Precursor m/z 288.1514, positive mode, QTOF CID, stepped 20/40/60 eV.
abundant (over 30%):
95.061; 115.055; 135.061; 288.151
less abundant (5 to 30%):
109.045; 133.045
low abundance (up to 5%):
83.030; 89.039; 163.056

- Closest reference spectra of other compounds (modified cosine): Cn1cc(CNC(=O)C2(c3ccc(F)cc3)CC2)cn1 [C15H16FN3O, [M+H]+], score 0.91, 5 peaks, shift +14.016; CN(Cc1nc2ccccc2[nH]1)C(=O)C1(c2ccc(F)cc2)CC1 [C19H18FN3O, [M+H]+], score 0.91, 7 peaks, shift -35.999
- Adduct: [M+H]+
- Exact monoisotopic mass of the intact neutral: 287.1434
- Formula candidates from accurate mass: C16H18FN3O (+2.6 ppm), C14H23FNO2P (-3.2 ppm), C10H20F3N3O3 (-5.4 ppm), C11H18F5N3 (+7.1 ppm), C12H24ClF2NO2 (-7.8 ppm); 16 CHNOPSFCl formulas within 10 ppm
- Empirical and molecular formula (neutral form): C16H18FN3O
- Annotate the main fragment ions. 135.061 C9H8F+; 133.045 C9H6F+; 109.045 C7H6F+
- Functional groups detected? amide; benzene ring; imidazole; aryl fluoride
- Molecular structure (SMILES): CN(Cc1nccn1C)C(=O)C1(c2ccc(F)cc2)CC1
